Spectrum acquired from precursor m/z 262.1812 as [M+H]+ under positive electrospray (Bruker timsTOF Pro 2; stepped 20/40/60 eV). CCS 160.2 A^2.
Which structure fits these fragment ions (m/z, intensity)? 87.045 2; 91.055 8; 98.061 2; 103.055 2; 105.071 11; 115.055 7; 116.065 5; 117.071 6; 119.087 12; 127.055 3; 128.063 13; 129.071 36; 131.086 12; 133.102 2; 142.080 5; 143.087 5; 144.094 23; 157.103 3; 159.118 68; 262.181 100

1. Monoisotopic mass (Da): 261.1729
2. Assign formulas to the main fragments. 159.118 C12H15+, 144.094 C11H12+, 129.071 C10H9+, 128.063 C10H8+, 119.087 C9H11+
3. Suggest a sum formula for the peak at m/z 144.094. C11H12+
4. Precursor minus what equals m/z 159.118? C4H9NO2
5. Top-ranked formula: C16H23NO2
6. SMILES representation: C(CC(=O)O)CN1CCCC1c1cccc(C)c1C
